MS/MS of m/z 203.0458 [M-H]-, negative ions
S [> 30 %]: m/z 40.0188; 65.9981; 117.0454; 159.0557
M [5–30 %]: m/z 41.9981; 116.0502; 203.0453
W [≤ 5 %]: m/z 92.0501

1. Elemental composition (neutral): C10H8N2O3
2. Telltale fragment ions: 41.9981 = cyanate
3. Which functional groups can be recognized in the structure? carboxylic acid, benzene ring, pyrazole
4. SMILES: O=c1cc(C(=O)O)[nH]n1-c1ccccc1
5. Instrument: Orbitrap ID-X
6. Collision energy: merged NCE 15/20/60
